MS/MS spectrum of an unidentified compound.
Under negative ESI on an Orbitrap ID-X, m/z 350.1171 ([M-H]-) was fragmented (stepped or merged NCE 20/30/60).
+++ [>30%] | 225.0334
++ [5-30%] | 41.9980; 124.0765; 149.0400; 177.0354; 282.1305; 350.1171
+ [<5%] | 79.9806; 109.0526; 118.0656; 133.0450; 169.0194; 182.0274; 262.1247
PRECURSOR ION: C16H20N3O4S-
FRAGMENTS: 225.0334 C9H9N2O3S-, 124.0765 C7H10NO-, 41.9980 CNO-
DIAGNOSTIC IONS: 41.9980 = cyanate
FORMULA: C16H21N3O4S
RDBE: 8
SMILES: CCC1=C(C)CN(C(=O)NCCc2ccc(S(N)(=O)=O)cc2)C1=O
